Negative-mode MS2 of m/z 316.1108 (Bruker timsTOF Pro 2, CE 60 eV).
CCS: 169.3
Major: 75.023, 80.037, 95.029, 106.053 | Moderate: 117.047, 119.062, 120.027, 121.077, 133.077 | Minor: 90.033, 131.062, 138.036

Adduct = [M-H]-
Neutral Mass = 317.1176
Formula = C16H16FN3O3
Precursor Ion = C16H15FN3O3-
Fragments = 138.036 C7H5FNO-; 133.077 C8H9N2-; 121.077 C7H9N2-; 120.027 C7H3FN-; 119.062 C7H7N2-; 95.029 C6H4F-; 90.033 C6H4N-; 75.023 C6H3-
Name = 5-[1-(3-fluorobenzoyl)piperidin-2-yl]-1H-pyrazole-4-carboxylic acid
Smiles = C1(c2[nH]ncc2C(=O)O)CCCCN1C(=O)c1cccc(F)c1
